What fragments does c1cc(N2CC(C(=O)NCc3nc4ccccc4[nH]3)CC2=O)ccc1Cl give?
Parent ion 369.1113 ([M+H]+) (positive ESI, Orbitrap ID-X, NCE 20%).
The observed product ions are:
230.093 = 100
369.111 = 96
131.060 = 31
148.087 = 5
87.044 = 4
242.093 = 3
